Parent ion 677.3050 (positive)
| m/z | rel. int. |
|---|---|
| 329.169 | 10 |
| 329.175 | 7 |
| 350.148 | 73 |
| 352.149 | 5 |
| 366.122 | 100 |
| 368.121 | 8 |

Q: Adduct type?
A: [2M+Na]+
Q: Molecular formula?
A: C18H21N3O3
Q: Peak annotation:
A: 350.148 C18H21N3NaO3+
Q: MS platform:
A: Bruker timsTOF Pro 2
Q: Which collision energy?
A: 20 eV
Q: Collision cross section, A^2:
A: 233.7
